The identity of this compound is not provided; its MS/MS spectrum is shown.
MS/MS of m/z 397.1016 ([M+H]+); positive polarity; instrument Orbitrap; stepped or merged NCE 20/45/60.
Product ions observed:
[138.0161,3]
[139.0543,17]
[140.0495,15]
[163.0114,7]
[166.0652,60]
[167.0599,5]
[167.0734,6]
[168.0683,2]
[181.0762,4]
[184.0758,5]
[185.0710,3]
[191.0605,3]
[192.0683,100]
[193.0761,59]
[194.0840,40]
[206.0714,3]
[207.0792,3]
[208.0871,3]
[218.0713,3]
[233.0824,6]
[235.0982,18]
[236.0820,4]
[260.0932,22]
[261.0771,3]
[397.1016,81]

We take [M+H]+, so the intact neutral weighs 397.1016 - 1.0073 = 396.0943 Da.
Filtering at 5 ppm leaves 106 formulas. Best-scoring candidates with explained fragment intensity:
C13H13FN8O6 +0.3 ppm, 100%
C12H19F2N6O3PS -0.5 ppm, 99%
C19H11F3N6O -0.8 ppm, 100%
C11H15F3N8O3S +0.8 ppm, 100%
C14H17N6O6P -1.0 ppm, 98%
Fragment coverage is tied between C19H11F3N6O and C13H13FN8O6; the assignment is C19H11F3N6O (-0.8 ppm, RDBE 16).
Assign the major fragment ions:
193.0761 C13H9N2+, loss of C6H3F3N4O
191.0605 C13H7N2+, loss of C6H5F3N4O
181.0762 C12H9N2+, loss of C7H3F3N4O
Fragments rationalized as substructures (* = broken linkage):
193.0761 *c1ccc(-n2ncc3ccccc32)cc1
191.0605 *c1ccc(-n2ncc3ccccc32)cc1
Assigned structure FC(F)(F)c1cc(Oc2ccc(-n3ncc4ccccc43)cc2)n2ncnc2n1; molecular formula C19H11F3N6O.
